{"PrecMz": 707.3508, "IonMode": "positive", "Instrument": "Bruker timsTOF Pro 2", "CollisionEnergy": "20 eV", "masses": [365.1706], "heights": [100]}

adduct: [2M+Na]+
formula: C17H22N6O2
fragments: 365.1706 C17H22N6NaO2+
